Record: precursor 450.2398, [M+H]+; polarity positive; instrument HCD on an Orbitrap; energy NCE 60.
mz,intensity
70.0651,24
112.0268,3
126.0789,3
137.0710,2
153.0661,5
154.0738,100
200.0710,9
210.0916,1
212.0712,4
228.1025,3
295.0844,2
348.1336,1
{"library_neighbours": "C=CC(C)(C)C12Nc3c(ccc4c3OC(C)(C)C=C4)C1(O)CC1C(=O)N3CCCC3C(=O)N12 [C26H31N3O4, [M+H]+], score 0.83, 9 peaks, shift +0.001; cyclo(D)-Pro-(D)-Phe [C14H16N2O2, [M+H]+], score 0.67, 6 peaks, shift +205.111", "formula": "C26H31N3O4", "class": "1-benzopyrans", "smiles": "C1CC2C(=O)NC(CC3(C(C)(C)C=C)C(=O)Nc4cc5c(cc43)C=CC(C)(C)O5)C(=O)N2C1", "name": "Asperversiamide H"}
